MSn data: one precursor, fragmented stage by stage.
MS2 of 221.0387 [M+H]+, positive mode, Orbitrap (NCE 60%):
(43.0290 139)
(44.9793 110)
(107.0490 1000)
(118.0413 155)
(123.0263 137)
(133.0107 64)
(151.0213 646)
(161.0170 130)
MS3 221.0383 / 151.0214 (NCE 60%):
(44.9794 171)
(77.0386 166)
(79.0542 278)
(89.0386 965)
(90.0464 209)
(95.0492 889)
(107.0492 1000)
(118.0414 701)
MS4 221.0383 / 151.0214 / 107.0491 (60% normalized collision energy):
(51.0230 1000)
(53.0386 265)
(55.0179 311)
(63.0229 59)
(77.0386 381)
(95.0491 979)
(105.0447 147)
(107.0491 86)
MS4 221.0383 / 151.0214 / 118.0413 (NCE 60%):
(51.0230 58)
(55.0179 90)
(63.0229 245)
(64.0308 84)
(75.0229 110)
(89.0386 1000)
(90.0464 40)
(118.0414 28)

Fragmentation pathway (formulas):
C10H9N2O2S+, minus C2H2N2O gives C8H7OS+, minus CS gives C7H7O+
C10H9N2O2S+, minus C2H2N2O gives C8H7OS+, minus HS gives C8H6O+
FORMULA	C10H8N2O2S
SMILES	NC1=NC(=O)C(=Cc2ccc(O)cc2)S1
NAME	Z-5-(4-Hydroxybenzylidene)-2-imino-1,3-thiazolidin-4-one
